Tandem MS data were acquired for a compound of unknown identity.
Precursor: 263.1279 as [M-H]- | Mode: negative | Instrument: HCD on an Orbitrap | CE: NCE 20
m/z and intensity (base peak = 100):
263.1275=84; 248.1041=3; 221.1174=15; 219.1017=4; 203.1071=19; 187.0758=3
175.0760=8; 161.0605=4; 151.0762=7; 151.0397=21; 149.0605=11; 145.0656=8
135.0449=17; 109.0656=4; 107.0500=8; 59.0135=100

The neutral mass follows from [M-H]- as 263.1279 + 1.0073 = 264.1352 Da.
6 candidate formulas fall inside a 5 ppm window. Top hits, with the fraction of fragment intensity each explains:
C9H21N4O3P +0.2 ppm, 72%
C8H17FN6O3 +2.1 ppm, 82%
C15H20O4 -3.7 ppm, 100%
C15H20O4 accounts for the largest share of fragment intensity and is selected (-3.7 ppm, RDBE 6).
Diagnostic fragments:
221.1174 C13H17O3-, loss of C2H2O
203.1071 C13H15O2-, loss of C2H4O2
175.0760 C11H11O2-, loss of C4H8O2
149.0605 C9H9O2-, loss of C6H10O2
145.0656 C10H9O-, loss of C5H10O3
135.0449 C8H7O2-, loss of C7H12O2
107.0500 C7H7O-, loss of C8H12O3
NP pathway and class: Terpenoids; Meroterpenoids
Occurrence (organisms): Ostericum grosseserratum
Verdict: Ligustiphenol, formula C15H20O4, SMILES Cc1ccc(C(C)(O)C(=O)C=CC(C)(C)O)c(O)c1.
